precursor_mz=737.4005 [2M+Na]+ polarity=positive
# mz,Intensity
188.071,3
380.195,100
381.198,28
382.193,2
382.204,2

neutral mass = 357.2052
formula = C20H27N3O3
precursor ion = C40H54N6NaO6+
fragments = 380.195 C20H27N3NaO3+
smiles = CC(=O)N1CCc2cc(C(=O)N3CCCC(NC(=O)C(C)C)C3)ccc21
instrument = Bruker timsTOF Pro 2
collision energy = 60 eV
ccs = 278.6
